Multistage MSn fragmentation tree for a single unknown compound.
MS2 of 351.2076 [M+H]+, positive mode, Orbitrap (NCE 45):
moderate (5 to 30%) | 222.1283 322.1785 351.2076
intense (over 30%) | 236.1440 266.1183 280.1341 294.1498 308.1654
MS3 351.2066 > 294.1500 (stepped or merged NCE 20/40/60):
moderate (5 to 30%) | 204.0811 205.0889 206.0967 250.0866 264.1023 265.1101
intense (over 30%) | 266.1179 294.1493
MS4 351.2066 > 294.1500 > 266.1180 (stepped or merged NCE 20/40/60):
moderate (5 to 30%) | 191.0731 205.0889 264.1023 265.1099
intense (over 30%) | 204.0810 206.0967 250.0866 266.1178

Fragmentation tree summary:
C22H27N2O2+ -(C3H7N)-> C19H20NO2+ -(C2H4)-> C17H16NO2+
1. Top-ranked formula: C22H26N2O2
2. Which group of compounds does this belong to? Alkaloids and derivatives > Eburnan-type alkaloids
3. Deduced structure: CCOC(=O)C1=CC2(CC)CCCN3CCc4c(n1c1ccccc41)C32
4. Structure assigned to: vinpocetine
